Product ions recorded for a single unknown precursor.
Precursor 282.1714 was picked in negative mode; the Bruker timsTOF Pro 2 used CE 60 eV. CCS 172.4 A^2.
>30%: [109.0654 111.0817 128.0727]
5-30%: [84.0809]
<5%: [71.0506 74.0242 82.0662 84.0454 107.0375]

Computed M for [M-H]-: 282.1714 + 1.0073 = 283.1787
Accurate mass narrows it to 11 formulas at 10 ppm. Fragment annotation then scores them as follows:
C15H25NO4 +1.1 ppm, 100%
C16H21N5 -3.6 ppm, 77%
C9H26N5O3P +4.8 ppm, 100%
C13H22FN5O -7.6 ppm, 78%
Rather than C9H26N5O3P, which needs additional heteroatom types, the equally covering C15H25NO4 is selected (+1.1 ppm, RDBE 4).
Breaking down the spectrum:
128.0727 C6H10NO2-, loss of C9H14O2
111.0817 C7H11O-, loss of C8H13NO3
109.0654 C7H9O-, loss of C8H15NO3
84.0809 C5H10N-, loss of C10H14O4
84.0454 C4H6NO-, loss of C11H18O3
74.0242 C2H4NO2-, loss of C13H20O2; glycinate
71.0506 C4H7O-, loss of C11H17NO3
Fragment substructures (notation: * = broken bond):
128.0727 *NC(C)(C(=O)O)C1CC1
111.0817 *OC1CCC(C)CC1
109.0654 *COC1CCC(*)CC1
84.0809 *NC(*)(C)C1CC1
Hence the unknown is C1CC(OCC(=O)NC(C)(C(=O)O)C2CC2)CCC1C, corresponding to C15H25NO4.
